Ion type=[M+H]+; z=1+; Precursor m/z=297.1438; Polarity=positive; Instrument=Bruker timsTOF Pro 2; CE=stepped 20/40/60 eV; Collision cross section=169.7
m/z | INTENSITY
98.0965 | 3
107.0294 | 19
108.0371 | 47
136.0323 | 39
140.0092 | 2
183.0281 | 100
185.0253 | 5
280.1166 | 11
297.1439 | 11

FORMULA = C15H21FN2OS
FRAGMENTS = 280.1166 C15H19FNOS+, 183.0281 C9H8FOS+, 136.0323 C8H5FO+, 108.0371 C7H5F+, 107.0294 C7H4F+
RDBE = 6
GROUPS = amide; primary amine; thioether; benzene ring; piperidine; aryl fluoride
SMILES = CSCc1cc(C(=O)N2CCC(N)CC2C)ccc1F
